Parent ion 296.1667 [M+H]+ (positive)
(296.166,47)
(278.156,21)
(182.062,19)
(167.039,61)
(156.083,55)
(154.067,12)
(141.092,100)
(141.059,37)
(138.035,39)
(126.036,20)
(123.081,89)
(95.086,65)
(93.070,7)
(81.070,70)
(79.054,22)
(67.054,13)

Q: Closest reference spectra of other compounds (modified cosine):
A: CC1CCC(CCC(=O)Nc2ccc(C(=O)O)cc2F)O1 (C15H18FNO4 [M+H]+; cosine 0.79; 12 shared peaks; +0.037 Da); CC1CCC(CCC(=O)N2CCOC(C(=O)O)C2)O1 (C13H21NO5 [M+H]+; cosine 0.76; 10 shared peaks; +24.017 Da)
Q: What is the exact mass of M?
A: 295.1584
Q: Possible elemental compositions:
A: C13H23F2NO4 (-0.3 ppm), C9H22FN7OS (+1.2 ppm), C16H22FNO3 (+3.6 ppm), C12H21N7S (+5.1 ppm), C9H19F2N7O2 (+8.8 ppm); 17 CHNOPSFCl formulas within 10 ppm
Q: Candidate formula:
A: C16H22FNO3
Q: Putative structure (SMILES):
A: COc1cc(F)ccc1N(C)C(=O)CCC1CCC(C)O1
Q: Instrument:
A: Bruker timsTOF Pro 2
Q: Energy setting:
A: stepped 20/40/60 eV
Q: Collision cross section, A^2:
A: 167.0
